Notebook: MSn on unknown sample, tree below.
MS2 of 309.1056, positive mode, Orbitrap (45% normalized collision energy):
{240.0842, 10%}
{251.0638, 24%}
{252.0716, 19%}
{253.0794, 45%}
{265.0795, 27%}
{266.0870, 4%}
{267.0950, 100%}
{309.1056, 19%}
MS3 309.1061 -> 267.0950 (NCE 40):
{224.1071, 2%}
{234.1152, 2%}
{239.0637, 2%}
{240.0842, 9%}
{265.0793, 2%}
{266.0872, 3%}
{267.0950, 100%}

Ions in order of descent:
C18H17N2OS+ -(C2H2O)-> C16H15N2S+
How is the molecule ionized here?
[M+H]+
Molecular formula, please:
C18H16N2OS
What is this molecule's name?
2-[(2-oxopropyl)sulfanyl]-4-phenyl-6,7-dihydro-5H-cyclopenta[b]pyridine-3-carbonitrile
Structure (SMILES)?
c1(SCC(C)=O)nc2c(c(-c3ccccc3)c1C#N)CCC2
